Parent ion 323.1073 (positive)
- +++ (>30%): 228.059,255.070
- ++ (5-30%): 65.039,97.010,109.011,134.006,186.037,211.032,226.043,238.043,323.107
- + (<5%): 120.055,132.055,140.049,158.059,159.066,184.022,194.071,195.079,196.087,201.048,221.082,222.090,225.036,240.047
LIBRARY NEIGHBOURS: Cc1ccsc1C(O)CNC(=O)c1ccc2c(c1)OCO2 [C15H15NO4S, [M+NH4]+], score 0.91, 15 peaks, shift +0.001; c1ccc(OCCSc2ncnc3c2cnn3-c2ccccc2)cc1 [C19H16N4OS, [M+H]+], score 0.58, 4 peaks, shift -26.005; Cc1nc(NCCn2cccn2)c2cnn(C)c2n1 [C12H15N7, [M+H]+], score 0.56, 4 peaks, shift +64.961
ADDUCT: [M+H]+
NEUTRAL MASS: 322.1001
FORMULA: C16H14N6S
FRAGMENTS: 255.070 C13H11N4S+, 238.043 C13H8N3S+, 109.011 C6H5S+
SMILES: c1cscc1C(CNc1ncnc2ncccc12)n1cccn1
INSTRUMENT: Orbitrap ID-X, MSn scans merged into one pseudo-MS2
COLLISION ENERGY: merged NCE 20/30/40/60
